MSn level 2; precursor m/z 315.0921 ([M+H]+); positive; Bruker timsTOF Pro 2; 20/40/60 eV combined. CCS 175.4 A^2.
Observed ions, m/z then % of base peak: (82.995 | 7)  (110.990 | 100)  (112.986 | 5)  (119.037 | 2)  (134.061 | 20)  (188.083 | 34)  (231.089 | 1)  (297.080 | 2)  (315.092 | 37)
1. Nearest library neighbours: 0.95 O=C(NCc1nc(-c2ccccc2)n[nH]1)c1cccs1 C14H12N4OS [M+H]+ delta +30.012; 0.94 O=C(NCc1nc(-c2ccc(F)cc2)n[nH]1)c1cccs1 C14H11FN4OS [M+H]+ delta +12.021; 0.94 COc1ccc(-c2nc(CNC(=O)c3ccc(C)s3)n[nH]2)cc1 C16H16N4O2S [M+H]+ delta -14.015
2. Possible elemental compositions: C15H14N4O2S (+3.4 ppm), C13H16FN2O4P (+5.3 ppm), C10H17F6O2P (-7.0 ppm); 65 CHNOPSFCl formulas within 10 ppm
3. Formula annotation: C15H14N4O2S
4. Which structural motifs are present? amide; methoxy; benzene ring; thiophene
5. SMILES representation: n1c(CNC(=O)c2cccs2)n[nH]c1-c1ccc(OC)cc1
